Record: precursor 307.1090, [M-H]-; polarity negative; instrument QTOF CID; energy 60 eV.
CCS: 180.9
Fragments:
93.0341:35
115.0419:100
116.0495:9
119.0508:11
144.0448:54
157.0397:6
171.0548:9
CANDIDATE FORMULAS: C18H16N2O3 (+0.6 ppm), C8H14F2N8O3 (+1.9 ppm), C12H22Cl2N4O (-2.6 ppm), C15H17FN2O4 (-3.1 ppm), C11H13FN8O2 (+5.6 ppm); 45 CHNOPSFCl formulas within 10 ppm
FORMULA: C18H16N2O3
PRECURSOR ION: C18H15N2O3-
FRAGMENTS: 171.0548 C10H7N2O-, 157.0397 C9H5N2O-, 144.0448 C9H6NO-, 119.0508 C8H7O-, 116.0495 C8H6N-, 93.0341 C6H5O-
GROUPS: amide; phenol; benzene ring
SMILES: O=C(NCCc1ccc(O)cc1)c1ccc(-c2cnco2)cc1
